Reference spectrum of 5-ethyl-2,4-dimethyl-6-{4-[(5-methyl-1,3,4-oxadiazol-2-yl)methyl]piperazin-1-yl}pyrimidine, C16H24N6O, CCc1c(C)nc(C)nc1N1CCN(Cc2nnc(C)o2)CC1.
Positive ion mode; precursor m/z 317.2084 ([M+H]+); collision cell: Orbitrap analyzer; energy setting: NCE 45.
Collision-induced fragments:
strong (>30%): 178.1337 233.1760
medium (5-30%): 82.0648 152.1179 176.1180 204.1494
weak (<5%): 202.1336
